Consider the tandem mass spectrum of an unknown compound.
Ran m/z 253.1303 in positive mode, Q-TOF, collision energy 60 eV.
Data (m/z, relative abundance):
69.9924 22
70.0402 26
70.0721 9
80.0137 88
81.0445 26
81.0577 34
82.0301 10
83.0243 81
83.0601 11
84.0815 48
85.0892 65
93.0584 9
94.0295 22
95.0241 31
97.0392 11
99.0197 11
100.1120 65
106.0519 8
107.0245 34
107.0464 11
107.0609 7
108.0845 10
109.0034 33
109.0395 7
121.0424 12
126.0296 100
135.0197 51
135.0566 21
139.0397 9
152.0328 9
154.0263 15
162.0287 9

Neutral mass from [M+H]+: 253.1303 - 1.0073 = 252.1230 Da.
10 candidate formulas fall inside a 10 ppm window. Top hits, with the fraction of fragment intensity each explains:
C8H17FN4O4 -1.4 ppm, 36%
C11H16N4O3 +3.1 ppm, 96%
C9H18F2N4S +4.0 ppm, 35%
C6H17ClN8O +6.5 ppm, 43%
C9H13FN8 -6.7 ppm, 53%
For C11H16N4O3, m/z 126.0296 corresponds to C4H4N3O2+; C9H13FN8 offers no such fragment.
Most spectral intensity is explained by C11H16N4O3; it sits at +3.1 ppm with RDBE 6.
Sub-formulas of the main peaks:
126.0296 C4H4N3O2+, loss of C7H13NO
100.1120 C6H14N+, loss of C5H3N3O3
85.0892 C5H11N+, loss of C6H6N3O3
84.0815 C5H10N+, loss of C6H7N3O3
83.0243 C3H3N2O+, loss of C8H14N2O2
Structural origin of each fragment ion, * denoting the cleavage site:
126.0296 *c1[nH]c(=O)[nH]c(=O)c1N
100.1120 *N(C)C1CC1(C)C
What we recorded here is 5-amino-N-(2,2-dimethylcyclopropyl)-N-methyl-2,6-dioxo-1,2,3,6-tetrahydropyrimidine-4-carboxamide, with formula C11H16N4O3 and SMILES CN(C(=O)c1[nH]c(=O)[nH]c(=O)c1N)C1CC1(C)C.
